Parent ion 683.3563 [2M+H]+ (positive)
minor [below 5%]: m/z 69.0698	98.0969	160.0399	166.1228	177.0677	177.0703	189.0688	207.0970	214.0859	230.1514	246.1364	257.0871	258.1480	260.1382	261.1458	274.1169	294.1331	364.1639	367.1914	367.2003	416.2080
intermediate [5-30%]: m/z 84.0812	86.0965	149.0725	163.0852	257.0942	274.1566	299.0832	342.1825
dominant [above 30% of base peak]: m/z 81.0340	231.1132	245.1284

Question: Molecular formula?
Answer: C19H23N3O3
Question: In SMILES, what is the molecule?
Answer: CC1CC(NC(=O)NCc2cccc(C(=O)NCc3ccco3)c2)C1
Question: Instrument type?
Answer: Bruker timsTOF Pro 2
Question: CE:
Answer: 40 eV
Question: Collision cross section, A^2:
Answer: 257.4
